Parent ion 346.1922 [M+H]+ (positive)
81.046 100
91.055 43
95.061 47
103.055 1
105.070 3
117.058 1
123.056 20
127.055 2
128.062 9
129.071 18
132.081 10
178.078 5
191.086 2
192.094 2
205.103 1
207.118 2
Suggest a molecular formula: C22H23N3O
Write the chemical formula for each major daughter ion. 129.071 C10H9+, 123.056 C6H7N2O+, 95.061 C5H7N2+, 91.055 C7H7+, 81.046 C4H5N2+
In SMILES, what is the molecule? O=C(CCc1c[nH]cn1)N1CCc2ccccc2C1Cc1ccccc1
Instrument: Bruker timsTOF Pro 2
Energy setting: 60 eV
CCS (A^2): 184.6
